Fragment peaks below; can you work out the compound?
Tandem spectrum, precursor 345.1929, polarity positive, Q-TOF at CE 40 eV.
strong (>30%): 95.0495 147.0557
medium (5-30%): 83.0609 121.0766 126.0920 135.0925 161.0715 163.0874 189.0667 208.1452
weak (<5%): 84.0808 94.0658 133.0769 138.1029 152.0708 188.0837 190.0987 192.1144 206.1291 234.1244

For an [M+H]+ ion, the uncharged species has mass 345.1929 - 1.0073 = 344.1856 Da.
There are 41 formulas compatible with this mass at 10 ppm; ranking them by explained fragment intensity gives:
C18H24N4O3 +2.3 ppm, 100%
C11H24N10OS +0.3 ppm, 99%
C13H22F2N8O -8.3 ppm, 99%
C12H25N8O2P +5.3 ppm, 93%
C11H21FN10O2 +6.8 ppm, 93%
Going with C18H24N4O3 here - most fragments fit it, +2.3 ppm off, RDBE 9.
What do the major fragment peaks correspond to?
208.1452 C11H18N3O+, loss of C7H7NO2
189.0667 C10H9N2O2+, loss of C8H16N2O
163.0874 C9H11N2O+, loss of C9H14N2O2
161.0715 C9H9N2O+, loss of C9H16N2O2
147.0557 C8H7N2O+, loss of C10H18N2O2
121.0766 C7H9N2+, loss of C11H16N2O3
95.0495 C6H7O+, loss of C12H18N4O2
Each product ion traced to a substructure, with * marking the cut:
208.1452 *C1CCC(=O)N(CC)C1c1ccnn1C
95.0495 *Cc1occc1C
So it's CCN1C(=O)CCC(C(=O)NCc2occc2C)C1c1ccnn1C, which fits C18H24N4O3.
